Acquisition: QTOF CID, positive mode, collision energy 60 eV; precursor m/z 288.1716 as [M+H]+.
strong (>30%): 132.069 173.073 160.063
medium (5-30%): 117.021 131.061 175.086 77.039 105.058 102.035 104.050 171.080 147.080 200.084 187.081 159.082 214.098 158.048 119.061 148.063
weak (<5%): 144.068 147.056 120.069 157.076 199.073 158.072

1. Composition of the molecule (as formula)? C16H21N3O2
2. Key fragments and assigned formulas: 175.086 C10H11N2O+, 173.073 C10H9N2O+, 160.063 C9H8N2O+, 132.069 C8H8N2+, 131.061 C8H7N2+
3. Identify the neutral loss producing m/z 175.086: C6H11NO
4. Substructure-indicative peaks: 77.039 = phenyl
5. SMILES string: COc1ccc2nc(N3CCCC(O)CC3)c(C)nc2c1
